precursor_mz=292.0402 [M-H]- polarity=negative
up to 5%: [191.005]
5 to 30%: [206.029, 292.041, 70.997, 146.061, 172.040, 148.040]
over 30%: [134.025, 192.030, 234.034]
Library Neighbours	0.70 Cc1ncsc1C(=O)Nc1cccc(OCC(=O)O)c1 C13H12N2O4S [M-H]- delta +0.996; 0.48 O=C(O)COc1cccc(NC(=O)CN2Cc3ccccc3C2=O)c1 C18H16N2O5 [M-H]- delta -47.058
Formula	C12H11N3O4S
Smiles	Cc1nnsc1C(=O)Nc1cccc(OCC(=O)O)c1
Instrument	Bruker timsTOF Pro 2
Collision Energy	20 eV
Ccs	165.5
